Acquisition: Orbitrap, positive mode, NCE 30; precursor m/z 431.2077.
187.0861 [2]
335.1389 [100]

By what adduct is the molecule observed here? [M+H]+
Which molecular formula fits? C25H26N4O3
Peak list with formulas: 335.1389 C20H19N2O3+
Elucidated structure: COc1ccc(CC(=O)Nc2ccc(-c3nc(Cn4nc(C)cc4C)c(C)o3)cc2)cc1
